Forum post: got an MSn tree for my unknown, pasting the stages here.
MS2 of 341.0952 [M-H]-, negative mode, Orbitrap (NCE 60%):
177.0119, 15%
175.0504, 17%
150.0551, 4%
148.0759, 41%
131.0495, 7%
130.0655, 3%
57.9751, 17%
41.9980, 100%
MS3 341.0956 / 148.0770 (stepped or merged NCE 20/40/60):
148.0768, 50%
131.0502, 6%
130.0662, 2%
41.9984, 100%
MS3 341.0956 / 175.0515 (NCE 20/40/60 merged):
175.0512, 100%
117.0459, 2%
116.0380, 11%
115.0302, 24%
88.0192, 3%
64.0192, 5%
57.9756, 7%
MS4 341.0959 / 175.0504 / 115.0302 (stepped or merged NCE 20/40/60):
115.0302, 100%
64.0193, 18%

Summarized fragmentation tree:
C18H17N2O3S-, minus C9H7NO2S gives C9H10NO-
{"formula": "C18H18N2O3S", "smiles": "COC(=O)c1ccccc1NC(=S)NC(=O)CCc1ccccc1"}
